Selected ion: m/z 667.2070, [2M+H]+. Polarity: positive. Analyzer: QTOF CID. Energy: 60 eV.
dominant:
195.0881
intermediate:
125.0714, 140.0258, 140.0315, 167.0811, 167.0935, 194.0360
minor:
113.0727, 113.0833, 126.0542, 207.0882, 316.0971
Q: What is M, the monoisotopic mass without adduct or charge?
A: 333.0993
Q: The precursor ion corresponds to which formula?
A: C30H33Cl2N10O4+
Q: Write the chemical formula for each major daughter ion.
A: 207.0882 C9H11N4O2+, 195.0881 C8H11N4O2+, 194.0360 C10H9ClNO+, 167.0935 C7H11N4O+, 140.0258 C7H7ClN+
Q: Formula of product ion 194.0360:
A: C10H9ClNO+
Q: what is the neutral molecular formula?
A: C15H16ClN5O2
Q: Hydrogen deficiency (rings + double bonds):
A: 10
Q: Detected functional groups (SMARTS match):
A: amide; lactam; benzene ring; aryl chloride
Q: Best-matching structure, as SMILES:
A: Cc1c(NC(=O)C2CC(=O)N(c3ccc(Cl)cc3)C2)nnn1C
Q: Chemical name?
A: 1-(4-chlorophenyl)-N-(1,5-dimethyl-1H-1,2,3-triazol-4-yl)-5-oxopyrrolidine-3-carboxamide
